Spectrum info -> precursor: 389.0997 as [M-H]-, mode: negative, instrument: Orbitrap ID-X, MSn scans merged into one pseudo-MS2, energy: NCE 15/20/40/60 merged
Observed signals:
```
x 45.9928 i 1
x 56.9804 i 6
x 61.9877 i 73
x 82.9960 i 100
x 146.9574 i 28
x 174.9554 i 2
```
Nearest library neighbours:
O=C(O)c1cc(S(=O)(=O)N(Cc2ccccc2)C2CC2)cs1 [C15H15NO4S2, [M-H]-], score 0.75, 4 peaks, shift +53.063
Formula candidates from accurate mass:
C19H22N2O3S2 (-0.5 ppm), C14H23ClN6OS2 (+1.7 ppm), C12H19N6O7P (+4.3 ppm); 82 CHNOPSFCl formulas within 5 ppm
Which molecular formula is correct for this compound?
C19H22N2O3S2
Major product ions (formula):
146.9574 C4H3O2S2-; 82.9960 C4H3S-
Degree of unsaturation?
10
Proposed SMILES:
O=C(Nc1ccc2c(c1)CCCN2S(=O)(=O)c1cccs1)C1CCCC1
